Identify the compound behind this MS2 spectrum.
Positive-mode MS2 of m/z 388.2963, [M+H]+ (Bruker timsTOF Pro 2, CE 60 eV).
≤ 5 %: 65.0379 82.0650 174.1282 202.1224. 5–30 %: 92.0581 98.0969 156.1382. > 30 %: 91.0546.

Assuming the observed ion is [M+H]+, M is 388.2963 - 1.0073 = 387.2890 Da.
Q: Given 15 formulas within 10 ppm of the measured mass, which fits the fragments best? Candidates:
C16H37N9S -0.6 ppm, 90%
C23H37N3O2 +1.2 ppm, 100%
C16H34FN9O +5.1 ppm, 96%
C19H33N9 +8.1 ppm, 94%
C18H35F2N7 -8.2 ppm, 93%
C23H37N3O2 accounts for the largest share of fragment intensity and is selected (+1.2 ppm, RDBE 7).
Peak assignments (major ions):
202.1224 C13H16NO+, loss of C10H22N2O
156.1382 C9H18NO+, loss of C14H20N2O
98.0969 C6H12N+, loss of C17H26N2O2
91.0546 C7H7+, loss of C16H31N3O2; benzyl/tropylium
82.0650 C5H8N+, loss of C18H30N2O2
It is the C23H37N3O2 compound drawn as CC(O)CN1CCC(CN(C)C(=O)C2CCN(Cc3ccccc3)CC2)CC1.
